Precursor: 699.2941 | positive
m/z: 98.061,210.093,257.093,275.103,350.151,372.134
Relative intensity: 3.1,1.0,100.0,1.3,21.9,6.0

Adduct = [2M+H]+
Neutral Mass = 349.1426
Formula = C20H19N3O3
Fragments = 350.151 C20H20N3O3+, 257.093 C14H13N2O3+, 98.061 C5H8NO+
Smiles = Cc1nc(C)c(C(=O)NCc2cccc(C(=O)Nc3ccccc3)c2)o1
Instrument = Bruker timsTOF Pro 2
Collision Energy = 40 eV
Ccs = 262.5
